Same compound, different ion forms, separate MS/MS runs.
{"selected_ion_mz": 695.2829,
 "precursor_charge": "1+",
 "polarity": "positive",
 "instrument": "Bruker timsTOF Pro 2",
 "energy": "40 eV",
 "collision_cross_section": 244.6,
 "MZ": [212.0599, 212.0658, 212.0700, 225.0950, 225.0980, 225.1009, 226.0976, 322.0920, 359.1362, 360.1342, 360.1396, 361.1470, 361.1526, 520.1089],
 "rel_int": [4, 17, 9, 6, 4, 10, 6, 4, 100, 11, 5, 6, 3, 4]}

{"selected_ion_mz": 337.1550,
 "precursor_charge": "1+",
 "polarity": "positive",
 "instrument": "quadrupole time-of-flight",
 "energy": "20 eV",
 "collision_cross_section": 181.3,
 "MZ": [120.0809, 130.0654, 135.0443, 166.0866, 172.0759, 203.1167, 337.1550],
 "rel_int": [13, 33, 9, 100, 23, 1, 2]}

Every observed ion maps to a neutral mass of 336.1468 from 695.2829 as [2M+Na]+; 336.1477 from 337.1550 as [M+H]+.
1. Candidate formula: C20H20N2O3
2. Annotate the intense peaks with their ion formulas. from the [2M+Na]+ precursor, 359.1362 C20H20N2NaO3+, 225.1009 C12H14N2NaO+
3. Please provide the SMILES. CN(C(=O)CCc1ccc2[nH]ccc2c1)C(C(=O)O)c1ccccc1
